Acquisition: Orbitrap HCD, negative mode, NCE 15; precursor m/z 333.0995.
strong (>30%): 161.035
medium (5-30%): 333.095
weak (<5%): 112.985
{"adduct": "[M-H]-", "neutral_mass": "334.1066", "candidate_formulas": "C18H14N4O3 (+0.6 ppm), C15H23FO3S2 (-1.5 ppm), C13H17F3N4OS (-2.2 ppm), C14H18F3N2O2P (+2.9 ppm), C13H15ClN8O (+3.1 ppm); 39 CHNOPSFCl formulas within 5 ppm", "formula": "C18H14N4O3", "smiles": "CC(NC(=O)Nc1ccc2c(c1)C(=O)NC2=O)c1ccc(C#N)cc1"}
